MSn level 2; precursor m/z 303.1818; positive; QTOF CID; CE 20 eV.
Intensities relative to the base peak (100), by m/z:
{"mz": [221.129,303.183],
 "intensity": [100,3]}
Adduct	[M+H]+
Neutral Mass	302.1743
Candidate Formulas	C16H22N4O2 (+0.8 ppm), C9H22N10S (-1.5 ppm), C11H23ClN8 (+3.7 ppm), C11H22F4N4O (+5.1 ppm), C16H27FO2S (+9.7 ppm); 17 CHNOPSFCl formulas within 10 ppm
Formula	C16H22N4O2
Precursor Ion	C16H23N4O2+
Fragments	221.129 C12H17N2O2+
Smiles	Cc1cnn(CC2CCCCN2C(=O)c2c(C)noc2C)c1
